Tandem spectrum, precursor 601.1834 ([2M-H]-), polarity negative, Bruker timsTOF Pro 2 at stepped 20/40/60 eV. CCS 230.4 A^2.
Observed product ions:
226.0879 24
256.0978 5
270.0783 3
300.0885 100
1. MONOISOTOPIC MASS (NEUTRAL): 301.0950
2. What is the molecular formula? C16H15NO5
3. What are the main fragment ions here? 300.0885 C16H14NO5-, 256.0978 C15H14NO3-, 226.0879 C14H12NO2-
4. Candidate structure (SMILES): O=C(Nc1ccc(C2CC2C(=O)O)cc1)c1coc(CO)c1
